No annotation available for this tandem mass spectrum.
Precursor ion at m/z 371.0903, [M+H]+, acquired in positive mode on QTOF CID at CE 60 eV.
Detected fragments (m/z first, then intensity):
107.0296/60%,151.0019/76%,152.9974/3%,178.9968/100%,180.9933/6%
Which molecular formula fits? C16H19FN2O3S2
Tentative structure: CS(=O)(=O)NCC1CCCN(C(=O)c2cc3cc(F)ccc3s2)C1
